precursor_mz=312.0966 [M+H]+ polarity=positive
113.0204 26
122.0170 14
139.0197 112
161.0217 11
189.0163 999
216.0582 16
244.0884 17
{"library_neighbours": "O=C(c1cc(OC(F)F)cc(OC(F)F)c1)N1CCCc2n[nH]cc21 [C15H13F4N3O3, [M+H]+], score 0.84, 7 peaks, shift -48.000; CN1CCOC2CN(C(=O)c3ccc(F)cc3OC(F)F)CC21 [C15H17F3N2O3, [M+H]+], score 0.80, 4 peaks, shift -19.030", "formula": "C14H12F3N3O2", "precursor_ion": "C14H13F3N3O2+", "name": "4-[5-(difluoromethoxy)-2-fluorobenzoyl]-2H,4H,5H,6H,7H-pyrazolo[4,3-b]pyridine", "smiles": "O=C(c1cc(OC(F)F)ccc1F)N1CCCc2n[nH]cc21", "instrument": "Bruker timsTOF Pro 2", "collision_energy": "40 eV", "ccs": "173.9"}
